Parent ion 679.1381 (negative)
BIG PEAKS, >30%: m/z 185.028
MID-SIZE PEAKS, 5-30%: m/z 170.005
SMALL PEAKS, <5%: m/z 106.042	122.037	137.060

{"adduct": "[2M-H]-", "neutral_mass": "340.0729", "formula": "C14H16N2O6S", "name": "2-{5-[(5-ethyl-1,2-oxazol-4-yl)sulfamoyl]-2-methoxyphenyl}acetic acid", "smiles": "CCc1oncc1NS(=O)(=O)c1ccc(OC)c(CC(=O)O)c1", "instrument": "Bruker timsTOF Pro 2", "collision_energy": "60 eV", "ccs": "250.7"}
